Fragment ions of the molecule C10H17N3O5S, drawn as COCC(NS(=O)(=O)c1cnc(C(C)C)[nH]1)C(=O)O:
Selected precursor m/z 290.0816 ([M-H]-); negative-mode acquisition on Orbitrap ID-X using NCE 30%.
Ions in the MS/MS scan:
64.9697 <1000>  109.0766 <938>  124.0637 <119>  136.0066 <166>  150.1030 <147>  172.0304 <267>  173.0384 <664>  214.0648 <750>
